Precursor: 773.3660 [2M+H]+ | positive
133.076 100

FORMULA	C20H26N4O2S
FRAGMENTS	133.076 C8H9N2+
SMILES	Cc1ccc(S(=O)(=O)N2CCC(NCc3cc(C#N)n(C)c3C)CC2)cc1
INSTRUMENT	Bruker timsTOF Pro 2
COLLISION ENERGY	60 eV
CCS	276.9
